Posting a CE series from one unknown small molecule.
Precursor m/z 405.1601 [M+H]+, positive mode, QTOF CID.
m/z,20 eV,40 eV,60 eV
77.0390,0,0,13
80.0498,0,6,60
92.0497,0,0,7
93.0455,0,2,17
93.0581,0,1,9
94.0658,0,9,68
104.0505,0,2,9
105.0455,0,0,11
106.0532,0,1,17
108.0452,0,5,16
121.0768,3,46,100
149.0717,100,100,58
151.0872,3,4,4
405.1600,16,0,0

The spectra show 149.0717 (C8H9N2O+) as the strongest signal at low energy, with 121.0768 (C7H9N2+) taking its place at high energy.
{"fragments": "149.0717 C8H9N2O+, 121.0768 C7H9N2+, 106.0532 C6H6N2+, 105.0455 C6H5N2+, 93.0455 C5H5N2+, 80.0498 C5H6N+, 77.0390 C6H5+", "formula": "C19H24N4O4S", "smiles": "COc1ccc(S(=O)(=O)N2CCN(C(=O)c3cn(C)nc3C3CC3)CC2)cc1"}
